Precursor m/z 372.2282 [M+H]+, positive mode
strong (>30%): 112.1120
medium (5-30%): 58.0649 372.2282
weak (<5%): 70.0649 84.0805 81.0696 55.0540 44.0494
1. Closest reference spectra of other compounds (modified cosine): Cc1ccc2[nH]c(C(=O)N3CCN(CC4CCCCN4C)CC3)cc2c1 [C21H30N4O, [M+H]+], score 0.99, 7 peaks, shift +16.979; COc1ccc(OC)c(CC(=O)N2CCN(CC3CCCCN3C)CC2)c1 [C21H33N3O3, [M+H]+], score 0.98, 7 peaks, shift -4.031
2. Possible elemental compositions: C21H29N3O3 (+0.1 ppm), C15H35Cl2N5O (-2.5 ppm), C11H30FN9O2S (-4.8 ppm), C20H34ClNO3 (-4.8 ppm); 22 CHNOPSFCl formulas within 5 ppm
3. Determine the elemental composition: C21H29N3O3
4. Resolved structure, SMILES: COc1cccc2cc(C(=O)N3CCN(CC4CCCCN4C)CC3)oc12
5. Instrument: Orbitrap ID-X
6. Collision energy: NCE 20/30/60 merged
